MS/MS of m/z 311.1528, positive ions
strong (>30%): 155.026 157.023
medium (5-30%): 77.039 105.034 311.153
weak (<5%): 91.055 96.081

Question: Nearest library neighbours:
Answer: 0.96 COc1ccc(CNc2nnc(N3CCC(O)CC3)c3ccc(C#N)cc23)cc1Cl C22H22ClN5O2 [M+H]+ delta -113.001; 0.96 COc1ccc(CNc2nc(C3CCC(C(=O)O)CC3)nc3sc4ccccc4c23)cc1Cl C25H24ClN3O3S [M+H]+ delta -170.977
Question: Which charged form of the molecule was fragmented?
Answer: [M+H]+
Question: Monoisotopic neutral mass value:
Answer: 310.1448
Question: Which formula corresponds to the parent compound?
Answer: C16H23ClN2O2
Question: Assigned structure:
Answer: COc1ccc(CN2CCCC(CNC(C)=O)C2)cc1Cl
Question: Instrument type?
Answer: Bruker timsTOF Pro 2
Question: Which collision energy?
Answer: 20/40/60 eV combined
Question: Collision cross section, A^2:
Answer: 175.7
